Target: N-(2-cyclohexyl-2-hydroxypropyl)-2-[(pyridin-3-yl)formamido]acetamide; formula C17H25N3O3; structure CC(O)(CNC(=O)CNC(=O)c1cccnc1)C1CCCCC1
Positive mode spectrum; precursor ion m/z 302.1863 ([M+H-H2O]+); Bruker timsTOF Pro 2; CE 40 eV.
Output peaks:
tall (above 30% of base peak) | 81.0703 [C6H9+]; 106.0291 [C6H4NO+]; 135.0558 [C7H7N2O+]
medium (5-30%) | 67.0547 [C5H7+]; 78.0342 [C5H4N+]; 79.0548 [C6H7+]; 123.1170 [C9H15+]; 140.1428 [C9H18N+]; 163.0515 [C8H7N2O2+]
CCS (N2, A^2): 177.5
